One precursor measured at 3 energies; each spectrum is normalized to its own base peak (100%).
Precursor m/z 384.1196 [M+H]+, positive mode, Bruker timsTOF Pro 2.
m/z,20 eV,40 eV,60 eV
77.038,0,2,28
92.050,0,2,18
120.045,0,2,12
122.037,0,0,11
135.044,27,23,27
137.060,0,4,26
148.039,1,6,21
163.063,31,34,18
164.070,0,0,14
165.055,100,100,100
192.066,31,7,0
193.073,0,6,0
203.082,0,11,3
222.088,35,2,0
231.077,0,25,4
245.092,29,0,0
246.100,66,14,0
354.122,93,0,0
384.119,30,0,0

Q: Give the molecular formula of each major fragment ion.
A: 222.088 C10H12N3O3+, 165.055 C9H9O3+, 164.070 C9H10NO2+, 163.063 C9H9NO2+, 148.039 C8H6NO2+, 137.060 C8H9O2+, 135.044 C8H7O2+, 122.037 C5H4N3O+
Q: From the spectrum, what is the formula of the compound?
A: C19H17N3O6
Q: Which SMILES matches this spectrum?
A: COc1ccc(-c2nonc2NC(=O)C2COc3ccccc3O2)cc1OC
